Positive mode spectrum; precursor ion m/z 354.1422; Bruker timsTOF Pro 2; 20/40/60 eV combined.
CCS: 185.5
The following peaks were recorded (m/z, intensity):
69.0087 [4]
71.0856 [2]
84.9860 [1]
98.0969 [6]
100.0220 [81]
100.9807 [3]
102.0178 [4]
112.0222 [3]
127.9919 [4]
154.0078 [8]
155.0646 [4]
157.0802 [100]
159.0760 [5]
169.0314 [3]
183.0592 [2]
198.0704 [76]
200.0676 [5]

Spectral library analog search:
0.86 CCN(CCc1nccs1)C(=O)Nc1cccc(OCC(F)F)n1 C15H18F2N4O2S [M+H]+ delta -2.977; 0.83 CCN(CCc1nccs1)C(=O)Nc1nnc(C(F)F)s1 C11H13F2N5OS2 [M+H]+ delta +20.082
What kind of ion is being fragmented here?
[M+H]+
Formula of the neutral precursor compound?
C15H23N5OS2
Which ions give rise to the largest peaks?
198.0704 C8H12N3OS+; 157.0802 C7H13N2S+; 155.0646 C7H11N2S+; 154.0078 C5H4N3OS+; 127.9919 C3H2N3OS+; 100.0220 C4H6NS+
Compound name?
1-ethyl-3-[5-(pentan-3-yl)-1,3,4-thiadiazol-2-yl]-1-[2-(1,3-thiazol-2-yl)ethyl]urea
Annotated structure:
CCC(CC)c1nnc(NC(=O)N(CC)CCc2nccs2)s1
